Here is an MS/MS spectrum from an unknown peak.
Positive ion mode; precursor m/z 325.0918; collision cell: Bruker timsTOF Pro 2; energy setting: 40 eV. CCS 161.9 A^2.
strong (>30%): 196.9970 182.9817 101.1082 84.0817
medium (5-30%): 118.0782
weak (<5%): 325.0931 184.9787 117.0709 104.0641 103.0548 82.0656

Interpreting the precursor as [M+H]+ gives M = 325.0918 - 1.0073, i.e. 324.0845 Da.
Elemental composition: C15H21BrN2O, +2.5 ppm, RDBE 6.
Fragment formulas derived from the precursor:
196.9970 C9H10Br+, loss of C6H12N2O
182.9817 C8H8Br+, loss of C7H14N2O
118.0782 C9H10+, loss of C6H12BrN2O
117.0709 C9H9+, loss of C6H13BrN2O
101.1082 C5H13N2+, loss of C10H9BrO
84.0817 C5H10N+, loss of C10H12BrNO
Fragment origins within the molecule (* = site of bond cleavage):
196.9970 *CCc1ccc(Br)c(C)c1
182.9817 *Cc1ccc(Br)c(C)c1
118.0782 *CCc1ccc(*)c(C)c1
117.0709 *CCc1ccc(*)c(C)c1
With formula C15H21BrN2O, the structure that explains the spectrum is C1C(CN)CCN1C(=O)CCc1ccc(Br)c(C)c1.
